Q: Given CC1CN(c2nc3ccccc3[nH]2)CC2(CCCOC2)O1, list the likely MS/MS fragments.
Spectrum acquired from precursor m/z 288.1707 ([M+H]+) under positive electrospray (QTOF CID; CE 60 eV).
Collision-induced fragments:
118.0531: 43% "C7H6N2+", 119.0605: 30% "C7H7N2+", 132.0689: 48%, 133.0639: 100%, 146.0717: 33% "C8H8N3+", 158.0720: 29% "C9H8N3+", 174.1032: 41% "C10H12N3+"
